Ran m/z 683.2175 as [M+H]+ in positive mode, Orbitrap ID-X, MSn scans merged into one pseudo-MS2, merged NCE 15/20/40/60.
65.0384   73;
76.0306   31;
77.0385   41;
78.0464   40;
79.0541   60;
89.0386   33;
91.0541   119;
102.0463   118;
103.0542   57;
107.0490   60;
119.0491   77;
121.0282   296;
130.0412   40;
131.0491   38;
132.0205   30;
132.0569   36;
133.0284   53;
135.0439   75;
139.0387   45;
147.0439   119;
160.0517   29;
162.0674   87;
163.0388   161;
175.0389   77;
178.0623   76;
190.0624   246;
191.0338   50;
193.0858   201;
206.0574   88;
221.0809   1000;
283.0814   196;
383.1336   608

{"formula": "C31H38O17", "groups": "ester; phenol; alcohol; methoxy; glycoside; benzene ring", "name": "Tenuifoliside A", "smiles": "COc1cc(C=CC(=O)OC2C(O)C(CO)OC2(CO)OC2OC(COC(=O)c3ccc(O)cc3)C(O)C(O)C2O)cc(OC)c1OC", "reported_from": "Polygala tenuifolia, Polygala sibirica"}
